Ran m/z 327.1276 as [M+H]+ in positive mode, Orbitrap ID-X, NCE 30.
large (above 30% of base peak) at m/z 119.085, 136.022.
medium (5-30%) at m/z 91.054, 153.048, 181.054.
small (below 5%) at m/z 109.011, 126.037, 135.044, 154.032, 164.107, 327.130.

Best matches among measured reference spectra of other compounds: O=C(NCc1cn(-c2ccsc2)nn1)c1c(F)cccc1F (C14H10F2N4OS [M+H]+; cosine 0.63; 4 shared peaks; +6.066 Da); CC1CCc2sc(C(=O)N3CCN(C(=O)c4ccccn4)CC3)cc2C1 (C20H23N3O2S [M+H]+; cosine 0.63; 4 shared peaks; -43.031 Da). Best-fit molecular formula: C17H18N4OS. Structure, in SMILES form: CCC(C(=O)NCc1cn(-c2cccs2)nn1)c1ccccc1.
